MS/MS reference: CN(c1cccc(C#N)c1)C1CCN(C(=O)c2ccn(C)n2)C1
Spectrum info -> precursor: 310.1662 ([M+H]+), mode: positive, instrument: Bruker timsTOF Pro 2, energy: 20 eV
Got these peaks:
109.040 : 100 <C5H5N2O+>
126.066 : 4 <C5H8N3O+>
157.076 : 7 <C10H9N2+>
178.098 : 27 <C9H12N3O+>
282.135 : 15 <C15H16N5O+>
310.167 : 82 <C17H20N5O+>
